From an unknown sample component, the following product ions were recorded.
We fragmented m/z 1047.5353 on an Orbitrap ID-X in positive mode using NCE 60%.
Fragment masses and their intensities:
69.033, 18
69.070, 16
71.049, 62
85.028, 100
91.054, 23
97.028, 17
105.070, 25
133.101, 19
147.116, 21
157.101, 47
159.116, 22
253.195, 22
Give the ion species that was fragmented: [M+H]+
Neutral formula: C51H82O22
What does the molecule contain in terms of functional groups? alcohol; glycoside; steroid-type tetracycle
Tentative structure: CC1=C(CCC(C)COC2OC(CO)C(O)C(O)C2O)OC2CC3C4CC=C5CC(OC6OC(CO)C(O)C(OC7OC(CO)C(O)C(O)C7O)C6OC6OC(C)C(O)C(O)C6O)CCC5(C)C4CCC3(C)C12
Identify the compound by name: Pseudoprotogracillin
Which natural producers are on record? Dioscorea futschauensis
